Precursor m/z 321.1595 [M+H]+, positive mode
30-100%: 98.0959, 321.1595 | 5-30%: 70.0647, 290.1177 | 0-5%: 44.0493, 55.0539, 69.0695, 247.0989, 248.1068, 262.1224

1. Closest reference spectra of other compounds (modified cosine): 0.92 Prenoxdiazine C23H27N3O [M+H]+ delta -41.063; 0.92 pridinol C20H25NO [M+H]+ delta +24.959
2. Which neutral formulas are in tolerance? C20H20N2O2 (-0.8 ppm), C12H24N4O4S (+1.2 ppm), C13H20N8S (-2.9 ppm); 18 CHNOPSFCl formulas within 5 ppm
3. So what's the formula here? C20H20N2O2
4. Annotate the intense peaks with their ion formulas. 290.1177 C19H16NO2+, 262.1224 C18H16NO+, 98.0959 C6H12N+, 70.0647 C4H8N+, 55.0539 C4H7+
5. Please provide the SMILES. O=C(CN1CCCCC1)Nc1cccc2c1C(=O)c1ccccc1-2
6. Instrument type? Orbitrap ID-X
7. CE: merged NCE 20/30/60
